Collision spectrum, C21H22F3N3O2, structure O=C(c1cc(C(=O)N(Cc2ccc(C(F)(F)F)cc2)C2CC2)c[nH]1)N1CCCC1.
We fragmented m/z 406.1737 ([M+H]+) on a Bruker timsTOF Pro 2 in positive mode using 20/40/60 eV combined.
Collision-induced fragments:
#MZ, RelativeIntensity
92.014, 2.2
120.009, 62.5
159.042, 11.8
191.083, 100.0
216.100, 4.3
406.175, 11.1
CCS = 196.0
